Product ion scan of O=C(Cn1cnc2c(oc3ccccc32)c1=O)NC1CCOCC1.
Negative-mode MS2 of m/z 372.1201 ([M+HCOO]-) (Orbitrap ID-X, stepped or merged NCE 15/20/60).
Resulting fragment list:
# peak_mz,norm. int.
41.9981,11
44.9978,22
171.0557,12
185.0350,15
199.0508,32
217.0613,9
326.1144,100
